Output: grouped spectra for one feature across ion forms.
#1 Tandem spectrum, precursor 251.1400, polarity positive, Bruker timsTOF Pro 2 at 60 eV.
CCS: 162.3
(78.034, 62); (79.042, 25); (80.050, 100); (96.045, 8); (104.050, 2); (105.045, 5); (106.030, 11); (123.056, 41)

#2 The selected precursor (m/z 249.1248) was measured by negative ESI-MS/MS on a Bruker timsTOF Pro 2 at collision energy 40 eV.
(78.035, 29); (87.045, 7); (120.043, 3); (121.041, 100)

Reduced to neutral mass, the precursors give 250.1327 from 251.1400 as [M+H]+; 250.1321 from 249.1248 as [M-H]-.
Formula: C13H18N2O3
Fragments: from the [M-H]- precursor, 121.041 C6H5N2O-, 87.045 C4H7O2-, 78.035 C5H4N-
Name: 2,2,3-trimethyl-3-[(pyridin-3-yl)formamido]butanoic acid
Smiles: CC(C)(NC(=O)c1cccnc1)C(C)(C)C(=O)O
